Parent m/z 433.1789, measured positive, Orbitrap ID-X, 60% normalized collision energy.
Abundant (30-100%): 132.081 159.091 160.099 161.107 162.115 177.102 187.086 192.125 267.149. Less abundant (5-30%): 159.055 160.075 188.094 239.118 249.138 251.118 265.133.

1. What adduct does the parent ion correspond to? [M+H]+
2. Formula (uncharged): C22H28N2O5S
3. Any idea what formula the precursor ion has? C22H29N2O5S+
4. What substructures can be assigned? amide, methoxy, aniline nitrogen, sulfonamide, benzene ring
5. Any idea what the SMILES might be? CCCOc1ccc(S(=O)(=O)Nc2ccc3c(c2)N(C(=O)COC)CCC3)cc1C
